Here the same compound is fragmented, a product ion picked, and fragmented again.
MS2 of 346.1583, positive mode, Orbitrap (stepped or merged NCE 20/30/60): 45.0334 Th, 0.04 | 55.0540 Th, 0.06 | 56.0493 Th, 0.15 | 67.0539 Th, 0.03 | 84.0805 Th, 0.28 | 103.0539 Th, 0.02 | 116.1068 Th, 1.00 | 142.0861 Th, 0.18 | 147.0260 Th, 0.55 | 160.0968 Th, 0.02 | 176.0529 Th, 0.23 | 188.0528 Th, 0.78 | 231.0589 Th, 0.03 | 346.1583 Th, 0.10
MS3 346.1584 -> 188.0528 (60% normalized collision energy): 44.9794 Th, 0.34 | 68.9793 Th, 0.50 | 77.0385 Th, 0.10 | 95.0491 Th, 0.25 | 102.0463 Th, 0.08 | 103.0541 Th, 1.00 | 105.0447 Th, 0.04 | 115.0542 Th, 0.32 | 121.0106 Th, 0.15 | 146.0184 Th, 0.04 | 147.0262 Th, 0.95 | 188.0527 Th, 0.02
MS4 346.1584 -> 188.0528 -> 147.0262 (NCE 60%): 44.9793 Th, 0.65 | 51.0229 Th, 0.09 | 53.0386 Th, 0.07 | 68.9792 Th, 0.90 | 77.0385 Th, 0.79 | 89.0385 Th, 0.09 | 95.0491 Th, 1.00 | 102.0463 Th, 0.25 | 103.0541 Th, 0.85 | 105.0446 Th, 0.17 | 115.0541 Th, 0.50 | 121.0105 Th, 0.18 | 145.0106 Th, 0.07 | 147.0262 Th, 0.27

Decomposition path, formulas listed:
C18H24N3O2S+ -(C7H14N2O2)-> C11H10NS+ -(C2H3N)-> C9H7S+
What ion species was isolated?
[M+H]+
What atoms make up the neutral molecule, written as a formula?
C18H23N3O2S
Elucidated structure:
COCC1CCN(C(=O)NCc2ccc(-c3csc(C)n3)cc2)C1
